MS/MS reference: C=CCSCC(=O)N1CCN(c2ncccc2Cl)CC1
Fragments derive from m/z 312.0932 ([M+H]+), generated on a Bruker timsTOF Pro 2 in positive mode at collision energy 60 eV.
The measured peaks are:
{76.019, 3} "C5H2N+"
{92.049, 3} "C6H6N+"
{111.995, 41} "C5H3ClN+"
{114.011, 4} "C5H5ClN+"
{119.061, 21} "C7H7N2+"
{128.027, 16}
{129.022, 24} "C5H6ClN2+"
{138.011, 3} "C7H5ClN+"
{141.022, 7} "C6H6ClN2+"
{153.022, 19} "C7H6ClN2+"
{155.038, 100} "C7H8ClN2+"
{170.978, 2}
Collision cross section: 163.6
